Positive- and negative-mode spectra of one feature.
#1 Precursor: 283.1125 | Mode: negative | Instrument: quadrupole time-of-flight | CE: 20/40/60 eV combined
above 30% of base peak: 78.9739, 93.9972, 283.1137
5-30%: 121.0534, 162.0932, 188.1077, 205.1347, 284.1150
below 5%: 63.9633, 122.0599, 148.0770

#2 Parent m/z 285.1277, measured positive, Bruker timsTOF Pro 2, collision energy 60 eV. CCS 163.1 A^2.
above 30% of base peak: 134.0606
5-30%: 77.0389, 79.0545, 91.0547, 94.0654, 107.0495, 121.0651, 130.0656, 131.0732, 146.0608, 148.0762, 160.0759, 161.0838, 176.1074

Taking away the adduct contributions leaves 284.1198 from 283.1125 as [M-H]-; 284.1204 from 285.1277 as [M+H]+.
What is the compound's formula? C13H20N2O3S
Can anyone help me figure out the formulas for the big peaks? from the [M+H]+ precursor, 176.1074 C11H14NO+; 148.0762 C9H10NO+; 134.0606 C8H8NO+; 107.0495 C7H7O+; 77.0389 C6H5+
Title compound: N-[2-(2,7-dimethyl-3,4-dihydro-2H-1,4-benzoxazin-4-yl)ethyl]methanesulfonamide
Proposed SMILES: Cc1ccc2c(c1)OC(C)CN2CCNS(C)(=O)=O
